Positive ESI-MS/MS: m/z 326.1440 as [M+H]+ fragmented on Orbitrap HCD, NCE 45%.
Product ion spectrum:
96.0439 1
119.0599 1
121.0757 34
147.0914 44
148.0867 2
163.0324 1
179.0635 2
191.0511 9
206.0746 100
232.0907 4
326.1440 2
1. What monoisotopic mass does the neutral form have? 325.1361
2. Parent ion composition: C17H20N5S+
3. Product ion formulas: 232.0907 C12H14N3S+; 206.0746 C10H12N3S+; 191.0511 C9H9N3S+; 147.0914 C9H11N2+; 121.0757 C7H9N2+
4. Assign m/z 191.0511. C9H9N3S+
5. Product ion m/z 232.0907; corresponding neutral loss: C5H6N2
6. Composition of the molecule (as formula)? C17H19N5S
7. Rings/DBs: 11
8. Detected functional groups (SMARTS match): pyridine, piperazine, thiophene, pyrimidine
9. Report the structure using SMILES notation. CCc1cc2c(N3CCN(c4ccccn4)CC3)ncnc2s1
